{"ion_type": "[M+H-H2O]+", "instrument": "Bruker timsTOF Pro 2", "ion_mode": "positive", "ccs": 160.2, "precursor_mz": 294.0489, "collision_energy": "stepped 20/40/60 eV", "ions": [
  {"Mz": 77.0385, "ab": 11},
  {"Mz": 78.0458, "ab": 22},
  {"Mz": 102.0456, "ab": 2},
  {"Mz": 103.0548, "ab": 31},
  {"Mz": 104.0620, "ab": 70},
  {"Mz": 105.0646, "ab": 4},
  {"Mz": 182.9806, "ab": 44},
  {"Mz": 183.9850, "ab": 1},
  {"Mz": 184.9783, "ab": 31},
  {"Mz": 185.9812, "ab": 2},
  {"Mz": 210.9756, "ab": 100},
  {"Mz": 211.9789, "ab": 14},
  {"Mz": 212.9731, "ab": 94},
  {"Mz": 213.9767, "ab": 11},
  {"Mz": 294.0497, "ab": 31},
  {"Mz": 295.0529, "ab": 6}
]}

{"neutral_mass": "311.0521", "precursor_ion": "C14H17BrNO+", "fragments": "210.9756 C9H8BrO+, 182.9806 C8H8Br+, 104.0620 C8H8+, 103.0548 C8H7+, 77.0385 C6H5+", "diagnostic_ions": "77.0385 = phenyl", "formula": "C14H18BrNO2", "rdbe": "6", "groups": "amide, alcohol, benzene ring, aryl bromide", "smiles": "Cc1cc(C(=O)NCC2(O)CCC2)c(C)cc1Br"}
